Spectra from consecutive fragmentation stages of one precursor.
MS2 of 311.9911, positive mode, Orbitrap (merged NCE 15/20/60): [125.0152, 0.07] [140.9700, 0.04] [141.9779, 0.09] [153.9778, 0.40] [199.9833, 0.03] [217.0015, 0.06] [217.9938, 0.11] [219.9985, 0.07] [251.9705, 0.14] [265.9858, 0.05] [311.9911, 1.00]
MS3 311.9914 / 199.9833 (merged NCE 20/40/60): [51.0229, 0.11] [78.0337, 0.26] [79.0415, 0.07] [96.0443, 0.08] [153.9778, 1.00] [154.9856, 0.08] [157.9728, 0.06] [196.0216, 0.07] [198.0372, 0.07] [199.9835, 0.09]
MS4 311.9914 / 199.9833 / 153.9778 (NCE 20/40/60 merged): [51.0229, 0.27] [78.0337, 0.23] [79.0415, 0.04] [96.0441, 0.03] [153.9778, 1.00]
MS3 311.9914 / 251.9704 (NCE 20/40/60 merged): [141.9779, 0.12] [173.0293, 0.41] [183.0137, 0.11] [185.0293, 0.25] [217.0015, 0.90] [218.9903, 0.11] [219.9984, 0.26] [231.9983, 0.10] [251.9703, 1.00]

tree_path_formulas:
C13H11ClNO2S2+, minus C6H5Cl gives C7H6NO2S2+, minus CH2O2 gives C6H4NS2+
C13H11ClNO2S2+, minus C2H4O2 gives C11H7ClNS2+
Question: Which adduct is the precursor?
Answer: [M+H]+
Question: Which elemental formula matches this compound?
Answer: C13H10ClNO2S2
Question: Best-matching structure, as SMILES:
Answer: O=C(O)CSc1cccnc1Sc1ccc(Cl)cc1
